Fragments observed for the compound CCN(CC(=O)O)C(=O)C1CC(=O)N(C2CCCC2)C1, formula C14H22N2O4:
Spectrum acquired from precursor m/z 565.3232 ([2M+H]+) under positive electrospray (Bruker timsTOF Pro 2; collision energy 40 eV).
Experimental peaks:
mz,intensity,formula
98.098,183,C6H12N+
104.071,28,C4H10NO2+
186.077,442,C8H12NO4+
215.104,186,C9H15N2O4+
283.166,999,C14H23N2O4+
CCS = 228.1
